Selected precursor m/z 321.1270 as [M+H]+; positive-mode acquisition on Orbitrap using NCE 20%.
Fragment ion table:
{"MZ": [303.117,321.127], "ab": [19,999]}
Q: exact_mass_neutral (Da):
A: 320.1197
Q: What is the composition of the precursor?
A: C14H15F2N6O+
Q: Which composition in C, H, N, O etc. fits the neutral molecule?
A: C14H14F2N6O
Q: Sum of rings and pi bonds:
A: 10
Q: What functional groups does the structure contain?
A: alcohol, aniline nitrogen, benzene ring, pyrazole, pyrimidine, aryl fluoride
Q: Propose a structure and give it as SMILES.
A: Cn1ncc2c(NCCO)nc(Nc3ccc(F)c(F)c3)nc21
